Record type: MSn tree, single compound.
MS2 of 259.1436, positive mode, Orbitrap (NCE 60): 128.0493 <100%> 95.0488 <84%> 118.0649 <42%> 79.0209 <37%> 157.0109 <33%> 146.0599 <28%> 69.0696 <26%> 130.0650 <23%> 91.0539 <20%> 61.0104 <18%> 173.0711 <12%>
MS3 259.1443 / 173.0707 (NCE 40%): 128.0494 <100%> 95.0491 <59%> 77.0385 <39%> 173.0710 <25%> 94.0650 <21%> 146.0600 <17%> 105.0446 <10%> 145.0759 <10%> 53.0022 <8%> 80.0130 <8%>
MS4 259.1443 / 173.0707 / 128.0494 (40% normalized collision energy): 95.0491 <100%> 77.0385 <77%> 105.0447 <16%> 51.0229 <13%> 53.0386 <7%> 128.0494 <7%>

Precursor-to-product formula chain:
C15H19N2O2+, minus C5H10O gives C10H9N2O+, minus CH3NO gives C9H6N+
How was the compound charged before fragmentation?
[M+H]+
MolecularFormula:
C15H18N2O2
Molecular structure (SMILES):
c1(C2=NOC(C(=O)NCCC(=C)C)C2)ccccc1
